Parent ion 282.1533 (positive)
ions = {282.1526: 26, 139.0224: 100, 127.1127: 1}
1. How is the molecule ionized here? [M+H]+
2. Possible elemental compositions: C13H17F2N5 (+2.9 ppm), C15H23NO2S (+3.8 ppm), C12H27NO2S2 (-8.2 ppm); 14 CHNOPSFCl formulas within 10 ppm
3. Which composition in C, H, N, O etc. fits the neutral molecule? C15H23NO2S
4. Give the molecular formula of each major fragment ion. 139.0224 C7H7OS+
5. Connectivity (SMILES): Cc1cc(C(=O)NCCCC2CCCCO2)c(C)s1
6. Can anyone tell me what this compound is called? 2,5-dimethyl-N-[3-(oxan-2-yl)propyl]thiophene-3-carboxamide
7. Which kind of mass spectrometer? Bruker timsTOF Pro 2
8. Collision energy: 20 eV
